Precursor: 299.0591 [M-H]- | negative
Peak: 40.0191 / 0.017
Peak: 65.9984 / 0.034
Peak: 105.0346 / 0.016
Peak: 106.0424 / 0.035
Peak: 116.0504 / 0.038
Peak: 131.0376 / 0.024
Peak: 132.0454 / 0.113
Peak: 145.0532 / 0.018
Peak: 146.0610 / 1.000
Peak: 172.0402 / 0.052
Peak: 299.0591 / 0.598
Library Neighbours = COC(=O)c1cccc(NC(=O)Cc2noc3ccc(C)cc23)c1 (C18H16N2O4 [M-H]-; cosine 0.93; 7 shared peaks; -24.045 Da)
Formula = C16H13ClN2O2
Fragments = 172.0402 C10H6NO2-; 146.0610 C9H8NO-; 132.0454 C8H6NO-; 116.0504 C8H6N-
Rdbe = 11
Smiles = Cc1cccc2c(CC(=O)Nc3ccc(Cl)cc3)noc12
Name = N-(4-chlorophenyl)-2-(7-methyl-1,2-benzisoxazol-3-yl)acetamide
Instrument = Orbitrap ID-X, MSn scans merged into one pseudo-MS2
Collision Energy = merged NCE 20/40/45/60
